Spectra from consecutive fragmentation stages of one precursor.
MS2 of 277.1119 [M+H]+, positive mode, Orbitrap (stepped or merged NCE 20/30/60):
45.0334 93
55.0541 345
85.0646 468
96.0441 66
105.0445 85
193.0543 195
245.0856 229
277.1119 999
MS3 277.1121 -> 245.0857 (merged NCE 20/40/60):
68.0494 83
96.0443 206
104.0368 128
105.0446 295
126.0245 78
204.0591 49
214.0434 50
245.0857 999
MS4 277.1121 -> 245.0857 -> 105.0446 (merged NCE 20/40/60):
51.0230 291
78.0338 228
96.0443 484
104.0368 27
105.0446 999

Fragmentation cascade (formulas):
C13H17N4OS+ -(CH4O)-> C12H13N4S+
1. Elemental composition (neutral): C13H16N4OS
2. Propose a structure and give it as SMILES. c1ccc(-c2nnc(N(C)C3CC(OC)C3)s2)nc1
